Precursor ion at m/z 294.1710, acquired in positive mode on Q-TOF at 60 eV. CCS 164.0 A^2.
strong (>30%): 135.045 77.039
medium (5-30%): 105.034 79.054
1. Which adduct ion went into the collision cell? [M+H]+
2. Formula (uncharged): C16H23NO4
3. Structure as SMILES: C1CCCCN1CC(O)COCc1ccc2c(c1)OCO2
